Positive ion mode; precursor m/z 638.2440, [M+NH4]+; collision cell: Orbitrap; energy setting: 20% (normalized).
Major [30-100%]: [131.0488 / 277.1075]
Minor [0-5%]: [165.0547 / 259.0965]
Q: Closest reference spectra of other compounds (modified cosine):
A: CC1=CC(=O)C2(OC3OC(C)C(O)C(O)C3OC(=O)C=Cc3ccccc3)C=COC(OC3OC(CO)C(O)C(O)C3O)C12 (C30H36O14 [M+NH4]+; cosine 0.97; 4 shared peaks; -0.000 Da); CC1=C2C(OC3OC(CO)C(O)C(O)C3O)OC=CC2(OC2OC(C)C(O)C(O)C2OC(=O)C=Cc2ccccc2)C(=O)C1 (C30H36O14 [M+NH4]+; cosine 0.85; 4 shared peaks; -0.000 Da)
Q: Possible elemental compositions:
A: C30H36O14 (-0.5 ppm), C28H37F4N2O5PS (+0.8 ppm), C38H37ClN2S2 (+2.4 ppm); 443 CHNOPSFCl formulas within 5 ppm
Q: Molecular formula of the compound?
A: C30H36O14
Q: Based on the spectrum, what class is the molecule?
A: Terpene glycosides
Q: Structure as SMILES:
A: CC1=CC(=O)C2(OC3OC(C)C(O)C(OC(=O)C=Cc4ccccc4)C3O)C=COC(OC3OC(CO)C(O)C(O)C3O)C12
